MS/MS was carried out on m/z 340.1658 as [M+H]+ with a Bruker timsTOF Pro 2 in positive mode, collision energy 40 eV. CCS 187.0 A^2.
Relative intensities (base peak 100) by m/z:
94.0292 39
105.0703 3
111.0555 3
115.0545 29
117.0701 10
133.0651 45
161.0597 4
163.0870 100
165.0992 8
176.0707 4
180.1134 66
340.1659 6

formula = C19H21N3O3
groups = carboxylic acid, amide, benzene ring, pyrimidine
smiles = C1(NC(=O)c2cnc(C(C)C)nc2C)CC(C(=O)O)c2ccccc21
name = 3-[4-methyl-2-(propan-2-yl)pyrimidine-5-amido]-2,3-dihydro-1H-indene-1-carboxylic acid
